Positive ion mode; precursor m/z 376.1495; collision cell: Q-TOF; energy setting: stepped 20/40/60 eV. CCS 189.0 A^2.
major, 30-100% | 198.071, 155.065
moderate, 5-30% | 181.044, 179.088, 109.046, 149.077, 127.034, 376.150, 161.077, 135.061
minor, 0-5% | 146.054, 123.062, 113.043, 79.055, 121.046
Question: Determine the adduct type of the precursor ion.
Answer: [M+H]+
Question: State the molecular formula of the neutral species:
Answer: C19H22FN3O2S
Question: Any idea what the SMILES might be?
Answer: O=C(Nc1nc2c(s1)CCCC2)NC1(c2cccc(F)c2)CCOCC1
